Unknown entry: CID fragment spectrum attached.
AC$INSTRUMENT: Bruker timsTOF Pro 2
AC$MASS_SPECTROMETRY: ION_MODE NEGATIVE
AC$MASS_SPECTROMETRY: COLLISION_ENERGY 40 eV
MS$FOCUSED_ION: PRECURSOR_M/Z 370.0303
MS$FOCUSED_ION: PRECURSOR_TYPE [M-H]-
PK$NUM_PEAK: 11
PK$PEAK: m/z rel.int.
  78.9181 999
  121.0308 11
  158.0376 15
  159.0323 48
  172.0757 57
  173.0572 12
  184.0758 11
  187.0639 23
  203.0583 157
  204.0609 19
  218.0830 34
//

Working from [M-H]-: M = 370.0303 + 1.0073 = 371.0376 Da.
Allowing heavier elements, C15H18BrNO5 fits at +2.0 ppm (RDBE 7).
Main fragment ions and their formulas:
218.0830 C12H12NO3-, loss of C3H5BrO2
203.0583 C11H9NO3-, loss of C4H8BrO2
172.0757 C11H10NO-, loss of C4H7BrO4
78.9181 Br-, loss of C15H17NO5; bromide
Compound: (2R)-1-(3-bromo-4-ethoxy-5-methoxybenzoyl)pyrrolidine-2-carboxylic acid. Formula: C15H18BrNO5. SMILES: CCOc1c(Br)cc(C(=O)N2CCCC2C(=O)O)cc1OC.
